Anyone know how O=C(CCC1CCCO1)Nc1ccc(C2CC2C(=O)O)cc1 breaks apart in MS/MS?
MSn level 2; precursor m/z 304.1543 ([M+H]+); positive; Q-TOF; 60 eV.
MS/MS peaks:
|Ion m/z|Relative intensity (%)|
|-----|-----|
|77.039|68|
|79.055|100|
|81.070|70|
|85.029|65|
|91.056|31|
|103.054|39|
|106.066|39|
|107.049|18|
|115.054|52|
|117.059|28|
|130.066|52|
|134.062|46|
Ion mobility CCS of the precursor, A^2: 181.2
